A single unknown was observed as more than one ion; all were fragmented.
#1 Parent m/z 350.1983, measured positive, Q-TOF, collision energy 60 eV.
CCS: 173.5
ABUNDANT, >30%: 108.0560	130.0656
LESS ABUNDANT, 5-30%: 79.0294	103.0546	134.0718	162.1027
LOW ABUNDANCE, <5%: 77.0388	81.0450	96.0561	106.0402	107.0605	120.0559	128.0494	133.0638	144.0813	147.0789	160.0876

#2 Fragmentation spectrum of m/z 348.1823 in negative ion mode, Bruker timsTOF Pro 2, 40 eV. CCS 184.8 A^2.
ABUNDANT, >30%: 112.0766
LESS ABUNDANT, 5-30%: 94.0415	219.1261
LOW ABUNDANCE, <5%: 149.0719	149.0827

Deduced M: 349.1910 from 350.1983 as [M+H]+, 349.1896 from 348.1823 as [M-H]-.
Formula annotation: C20H23N5O. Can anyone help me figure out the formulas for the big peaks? from the [M-H]- precursor, 219.1261 C11H15N4O-, 112.0766 C6H10NO-, 94.0415 C4H4N3-. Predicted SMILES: C(Cc1c[nH]c2ccccc12)C(=O)NC1CCN(c2ncccn2)CC1.
